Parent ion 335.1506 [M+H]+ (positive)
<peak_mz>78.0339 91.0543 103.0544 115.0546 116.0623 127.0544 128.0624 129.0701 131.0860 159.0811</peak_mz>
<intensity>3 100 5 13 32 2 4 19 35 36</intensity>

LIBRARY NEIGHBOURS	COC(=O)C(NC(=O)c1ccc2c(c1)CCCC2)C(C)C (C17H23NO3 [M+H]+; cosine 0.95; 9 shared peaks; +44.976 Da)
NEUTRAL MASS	334.1430
FORMULA	C19H18N4O2
FRAGMENTS	159.0811 C11H11O+, 131.0860 C10H11+, 91.0543 C7H7+
GROUPS	amide, benzene ring, pyridine
SMILES	O=C(NCc1nc(-c2ccccn2)no1)c1ccc2c(c1)CCCC2
INSTRUMENT	Bruker timsTOF Pro 2
COLLISION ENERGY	60 eV
CCS	191.7
